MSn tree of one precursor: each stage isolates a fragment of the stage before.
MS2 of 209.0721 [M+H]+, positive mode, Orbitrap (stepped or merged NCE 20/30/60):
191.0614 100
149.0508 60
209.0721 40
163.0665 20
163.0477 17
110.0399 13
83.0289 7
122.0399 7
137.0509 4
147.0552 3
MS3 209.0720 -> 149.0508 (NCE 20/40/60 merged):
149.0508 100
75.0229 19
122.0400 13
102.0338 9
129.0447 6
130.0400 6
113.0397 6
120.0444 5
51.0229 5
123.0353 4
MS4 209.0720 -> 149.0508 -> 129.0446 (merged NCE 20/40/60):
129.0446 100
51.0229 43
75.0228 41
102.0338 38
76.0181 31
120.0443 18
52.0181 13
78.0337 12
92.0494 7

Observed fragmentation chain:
C10H10FN2O2+ -(C2H4O2)-> C8H6FN2+ -(FH)-> C8H5N2+
{"formula": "C10H9FN2O2", "name": "3-(4-fluoro-1H-1,3-benzodiazol-2-yl)propanoic acid", "smiles": "O=C(O)CCc1nc2c(F)cccc2[nH]1"}
